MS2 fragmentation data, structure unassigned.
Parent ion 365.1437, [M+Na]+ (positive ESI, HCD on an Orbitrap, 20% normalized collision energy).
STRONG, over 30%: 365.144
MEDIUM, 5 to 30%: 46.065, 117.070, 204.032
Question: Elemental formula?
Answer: C17H21F3N2O2
Question: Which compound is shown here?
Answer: 3-(3-hydroxy-3-methylpiperidin-1-yl)-1-[2-(trifluoromethyl)phenyl]pyrrolidin-2-one
Question: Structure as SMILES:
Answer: CC1(O)CCCN(C2CCN(c3ccccc3C(F)(F)F)C2=O)C1
